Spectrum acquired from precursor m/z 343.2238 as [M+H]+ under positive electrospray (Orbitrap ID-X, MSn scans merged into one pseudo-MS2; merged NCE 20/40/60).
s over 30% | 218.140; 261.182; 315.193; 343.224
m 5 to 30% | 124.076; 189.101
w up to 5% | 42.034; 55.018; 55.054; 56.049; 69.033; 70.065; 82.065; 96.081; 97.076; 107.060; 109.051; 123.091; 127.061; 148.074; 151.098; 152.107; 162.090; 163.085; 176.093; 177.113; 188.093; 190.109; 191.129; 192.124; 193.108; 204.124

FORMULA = C18H26N6O
GROUPS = amide; piperazine; pyrimidine
SMILES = CCCc1cc(N2CCN(C(=O)C3CCC3)CC2)nc2nnc(C)n12
NAME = 1-CYCLOBUTANECARBONYL-4-{3-METHYL-5-PROPYL-[1,2,4]TRIAZOLO[4,3-A]PYRIMIDIN-7-YL}PIPERAZINE
